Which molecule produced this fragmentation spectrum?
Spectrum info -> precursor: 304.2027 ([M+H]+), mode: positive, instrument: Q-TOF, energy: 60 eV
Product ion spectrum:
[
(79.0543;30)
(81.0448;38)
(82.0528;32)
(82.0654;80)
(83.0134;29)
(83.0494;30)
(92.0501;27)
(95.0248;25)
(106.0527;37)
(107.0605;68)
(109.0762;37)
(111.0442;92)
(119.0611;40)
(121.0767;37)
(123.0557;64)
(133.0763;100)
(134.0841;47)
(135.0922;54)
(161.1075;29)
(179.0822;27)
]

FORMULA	C17H25N3O2
GROUPS	amide, imidazole
SMILES	CCn1ccnc1C1OCCCC1C(=O)N1CC=C(C)CC1
